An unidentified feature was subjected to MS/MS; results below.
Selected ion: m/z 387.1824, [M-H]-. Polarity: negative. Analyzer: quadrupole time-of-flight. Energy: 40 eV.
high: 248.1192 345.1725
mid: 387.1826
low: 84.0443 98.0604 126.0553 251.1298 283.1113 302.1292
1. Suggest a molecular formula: C23H24N4O2
2. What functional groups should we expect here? amide; benzene ring; pyrrolidine; pyrazole
3. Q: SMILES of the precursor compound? C1(C(=O)Nc2cc(-c3ccc(C)cc3)nn2-c2ccccc2)CCN(C(C)=O)C1
